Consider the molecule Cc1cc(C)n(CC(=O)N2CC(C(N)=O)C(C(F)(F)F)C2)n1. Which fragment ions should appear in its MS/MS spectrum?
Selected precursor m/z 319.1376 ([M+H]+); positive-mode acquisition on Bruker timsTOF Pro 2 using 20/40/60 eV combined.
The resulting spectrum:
idx,Mass,Relative [%],assignment
1,319.138,100,C13H18F3N4O2+
2,109.076,79,C6H9N2+
3,195.074,6,C7H10F3N2O+
4,79.054,5,
5,68.050,5,C4H6N+
6,82.065,4,C5H8N+
7,137.071,4,C7H9N2O+
8,166.048,3,C6H7F3NO+
9,80.050,2,
10,138.053,2,C5H7F3N+
CCS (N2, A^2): 163.3
